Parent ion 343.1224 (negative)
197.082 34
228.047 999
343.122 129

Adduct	[M-H]-
Candidate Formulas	C12H21ClN8S (-0.5 ppm), C19H21ClN2O2 (+1.5 ppm), C9H19ClF2N8O2 (+2.7 ppm), C17H20N4O2S (-3.0 ppm); 36 CHNOPSFCl formulas within 5 ppm
Formula	C17H20N4O2S
Fragments	197.082 C11H9N4-
Smiles	CCOC(=O)C(CC)Sc1nnc(-c2c[nH]c3ccccc23)n1C
Instrument	Orbitrap ID-X
Collision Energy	NCE 15
